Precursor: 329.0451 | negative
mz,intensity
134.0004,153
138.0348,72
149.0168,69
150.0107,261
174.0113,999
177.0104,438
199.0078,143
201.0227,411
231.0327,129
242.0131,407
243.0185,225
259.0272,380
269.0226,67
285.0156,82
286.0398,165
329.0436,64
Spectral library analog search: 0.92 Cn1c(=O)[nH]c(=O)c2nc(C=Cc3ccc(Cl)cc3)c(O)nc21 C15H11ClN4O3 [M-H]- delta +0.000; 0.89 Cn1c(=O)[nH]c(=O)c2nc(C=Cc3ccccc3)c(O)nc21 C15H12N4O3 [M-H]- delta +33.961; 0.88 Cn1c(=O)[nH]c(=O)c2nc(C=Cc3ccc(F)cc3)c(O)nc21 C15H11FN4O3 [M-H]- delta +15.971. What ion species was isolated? [M-H]-. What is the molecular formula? C15H11ClN4O3. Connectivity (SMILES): Cn1c(=O)[nH]c(=O)c2nc(C=Cc3cccc(Cl)c3)c(O)nc21. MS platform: Bruker timsTOF Pro 2. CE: 60 eV. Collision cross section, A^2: 178.1.
